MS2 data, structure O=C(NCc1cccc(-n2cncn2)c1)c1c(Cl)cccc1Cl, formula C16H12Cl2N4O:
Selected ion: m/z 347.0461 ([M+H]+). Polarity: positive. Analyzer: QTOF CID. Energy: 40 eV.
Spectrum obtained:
77.0393 3 C6H5+
104.0500 6 C7H6N+
131.0606 100
158.0716 25 C9H8N3+
172.9559 19 C7H3Cl2O+
347.0472 12 C16H13Cl2N4O+
CCS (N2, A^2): 180.1
